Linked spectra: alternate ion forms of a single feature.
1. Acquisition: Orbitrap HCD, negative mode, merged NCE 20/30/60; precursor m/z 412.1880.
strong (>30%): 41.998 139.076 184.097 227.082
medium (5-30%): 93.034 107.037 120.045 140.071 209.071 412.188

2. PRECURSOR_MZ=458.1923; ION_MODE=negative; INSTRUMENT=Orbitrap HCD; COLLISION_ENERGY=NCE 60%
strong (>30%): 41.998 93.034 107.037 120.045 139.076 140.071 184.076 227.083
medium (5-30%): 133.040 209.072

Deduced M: 413.1953 from 412.1880 as [M-H]-; 413.1941 from 458.1923 as [M+HCOO]-.
Formula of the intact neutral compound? C22H27N3O5
For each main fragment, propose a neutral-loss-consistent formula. from the [M+HCOO]- precursor, 227.083 C13H11N2O2-; 120.045 C7H6NO-; 107.037 C6H5NO-; 93.034 C6H5O-; 41.998 CNO-
Structure, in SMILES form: C(CCO)(NC(=O)Nc1ccc(Oc2ccccc2C(N)=O)cc1)C1CCOCC1
